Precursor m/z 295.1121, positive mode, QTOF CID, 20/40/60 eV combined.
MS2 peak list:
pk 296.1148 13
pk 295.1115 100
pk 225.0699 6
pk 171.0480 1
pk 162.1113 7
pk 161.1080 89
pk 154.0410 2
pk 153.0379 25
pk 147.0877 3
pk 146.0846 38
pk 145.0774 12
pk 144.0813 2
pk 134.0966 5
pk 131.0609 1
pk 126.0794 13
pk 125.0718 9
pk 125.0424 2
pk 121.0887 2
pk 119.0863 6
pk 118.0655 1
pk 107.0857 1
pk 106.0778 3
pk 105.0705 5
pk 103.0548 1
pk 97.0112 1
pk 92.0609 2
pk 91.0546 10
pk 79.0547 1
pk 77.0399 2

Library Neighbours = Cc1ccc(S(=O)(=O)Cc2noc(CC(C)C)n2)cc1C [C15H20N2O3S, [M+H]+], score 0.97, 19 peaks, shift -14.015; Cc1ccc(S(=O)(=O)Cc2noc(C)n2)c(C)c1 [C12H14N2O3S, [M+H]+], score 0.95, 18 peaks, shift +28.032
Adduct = [M+H]+
Formula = C14H18N2O3S
Fragments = 225.0699 C10H13N2O2S+, 153.0379 C8H9OS+, 126.0794 C6H10N2O+, 125.0718 C6H9N2O+, 106.0778 C8H10+, 105.0705 C8H9+, 91.0546 C7H7+
Rdbe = 7
Smiles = O=S(=O)(Cc1noc(CCC)n1)c1ccc(C)c(C)c1
